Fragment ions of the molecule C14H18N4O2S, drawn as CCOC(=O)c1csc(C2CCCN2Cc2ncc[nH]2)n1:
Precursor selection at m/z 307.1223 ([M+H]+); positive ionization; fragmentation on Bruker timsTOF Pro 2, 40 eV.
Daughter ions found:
70.066	971	C4H8N+
81.046	999	C4H5N2+
82.066	44	C5H8N+
111.986	885	C4H2NOS+
121.077	33	C7H9N2+
129.996	110	C4H4NO2S+
150.103	769	C8H12N3+
158.028	286	C6H8NO2S+
164.018	46	C8H6NOS+
182.028	151	C8H8NO2S+
193.044	112	C9H9N2OS+
210.059	60	C10H12NO2S+
239.085	49	C11H15N2O2S+
Ion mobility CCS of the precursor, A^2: 168.7
